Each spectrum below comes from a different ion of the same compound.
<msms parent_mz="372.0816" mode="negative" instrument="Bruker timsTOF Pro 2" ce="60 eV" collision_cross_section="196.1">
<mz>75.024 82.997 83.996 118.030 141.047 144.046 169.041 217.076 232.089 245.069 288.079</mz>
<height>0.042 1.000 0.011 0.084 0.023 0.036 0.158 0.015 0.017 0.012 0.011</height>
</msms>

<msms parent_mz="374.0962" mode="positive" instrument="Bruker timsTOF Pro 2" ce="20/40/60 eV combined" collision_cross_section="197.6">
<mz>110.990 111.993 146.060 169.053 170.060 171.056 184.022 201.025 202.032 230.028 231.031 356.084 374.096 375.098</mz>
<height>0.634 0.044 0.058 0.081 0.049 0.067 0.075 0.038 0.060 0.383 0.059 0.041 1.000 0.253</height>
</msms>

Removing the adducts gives 373.0889 from 372.0816 as [M-H]-; 373.0889 from 374.0962 as [M+H]+.
- What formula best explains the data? C21H15N3O2S
- Assigned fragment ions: from the [M+H]+ precursor, 230.028 C12H8NO2S+, 202.032 C11H8NOS+, 184.022 C11H6NS+, 171.056 C10H7N2O+, 110.990 C5H3OS+
- Translate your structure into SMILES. c1csc(C(=O)Nc2cccc(C(=O)Nc3cnc4ccccc4c3)c2)c1
